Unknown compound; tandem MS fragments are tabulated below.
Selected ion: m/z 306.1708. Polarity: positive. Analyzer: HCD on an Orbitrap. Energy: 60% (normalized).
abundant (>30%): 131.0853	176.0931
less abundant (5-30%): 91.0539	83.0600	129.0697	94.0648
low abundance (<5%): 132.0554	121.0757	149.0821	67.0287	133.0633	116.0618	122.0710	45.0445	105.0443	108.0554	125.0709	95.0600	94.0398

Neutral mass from [M+H]+: 306.1708 - 1.0073 = 305.1635 Da.
7 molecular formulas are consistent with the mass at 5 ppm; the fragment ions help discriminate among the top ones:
C10H23N7O2S +0.4 ppm, 26%
C18H19N5 -1.7 ppm, 99%
C17H23NO4 +2.7 ppm, 65%
m/z 176.0931 is explained by C18H19N5 as C8H10N5+; no subformula of C17H23NO4 matches it.
Fragments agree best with C18H19N5, which has 12 rings plus double bonds and a -1.7 ppm error.
Working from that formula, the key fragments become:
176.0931 C8H10N5+, loss of C10H10
132.0554 C7H6N3+, loss of C11H14N2
131.0853 C10H11+, loss of C8H9N5
129.0697 C10H9+, loss of C8H11N5
91.0539 C7H7+, loss of C11H13N5; benzyl/tropylium
83.0600 C4H7N2+, loss of C14H13N3
67.0287 C3H3N2+, loss of C15H17N3
For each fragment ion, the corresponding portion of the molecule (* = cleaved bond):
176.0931 *Nc1cc(-n2cc(C)cn2)ncn1
131.0853 *C1CCCc2ccccc21
129.0697 *C1CCCc2ccccc21
91.0539 *Cc1ccccc1*
Result: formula C18H19N5, SMILES Cc1cnn(-c2cc(NC3CCCc4ccccc43)ncn2)c1
